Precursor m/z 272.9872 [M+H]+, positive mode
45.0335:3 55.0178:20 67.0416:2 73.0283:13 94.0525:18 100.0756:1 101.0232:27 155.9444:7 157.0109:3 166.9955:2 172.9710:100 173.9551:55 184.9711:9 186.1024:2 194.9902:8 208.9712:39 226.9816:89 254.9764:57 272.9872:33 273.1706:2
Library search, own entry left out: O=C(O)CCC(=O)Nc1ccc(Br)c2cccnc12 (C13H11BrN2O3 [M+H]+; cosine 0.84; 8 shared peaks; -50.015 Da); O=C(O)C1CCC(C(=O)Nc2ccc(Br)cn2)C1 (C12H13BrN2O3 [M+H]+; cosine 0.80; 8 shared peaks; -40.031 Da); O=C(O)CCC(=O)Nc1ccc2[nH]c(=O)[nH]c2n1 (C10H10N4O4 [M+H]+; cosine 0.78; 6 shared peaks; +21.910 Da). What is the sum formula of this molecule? C9H9BrN2O3. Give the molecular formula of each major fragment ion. 254.9764 C9H8BrN2O2+, 226.9816 C8H8BrN2O+, 208.9712 C8H6BrN2+, 172.9710 C5H6BrN2+, 101.0232 C4H5O3+, 94.0525 C5H6N2+, 73.0283 C3H5O2+, 55.0178 C3H3O+. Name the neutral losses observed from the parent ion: H2O (water) to 254.9764; CH2O2 (formic acid (or H2O + CO)) to 226.9816. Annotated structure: c1cc(NC(=O)CCC(=O)O)ncc1Br. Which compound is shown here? Bikinin. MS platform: Orbitrap ID-X. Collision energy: NCE 20/30/60 merged.
